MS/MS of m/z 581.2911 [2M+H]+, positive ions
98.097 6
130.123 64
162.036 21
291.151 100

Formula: C16H19FN2O2
Smiles: COCC1(C)CCN(C(=O)c2c[nH]c3cccc(F)c23)C1
Instrument: Bruker timsTOF Pro 2
Collision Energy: 20/40/60 eV combined
Ccs: 237.5
